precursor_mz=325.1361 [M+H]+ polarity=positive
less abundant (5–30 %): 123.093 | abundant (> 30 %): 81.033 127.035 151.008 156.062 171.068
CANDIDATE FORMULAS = C17H22FO3P (-0.7 ppm), C16H18F2N2O3 (+0.8 ppm), C19H20N2OS (-2.5 ppm), C12H25N2O4PS (+4.8 ppm), C14H20N4O3S (+9.9 ppm); 50 CHNOPSFCl formulas within 10 ppm
FORMULA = C16H18F2N2O3
PRECURSOR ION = C16H19F2N2O3+
GROUPS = amide; benzene ring; piperazine; aryl fluoride
SMILES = O=C(COc1cc(F)ccc1F)N1CCN(C(=O)C2CC2)CC1
INSTRUMENT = Bruker timsTOF Pro 2
COLLISION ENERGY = 20/40/60 eV combined
CCS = 254.9
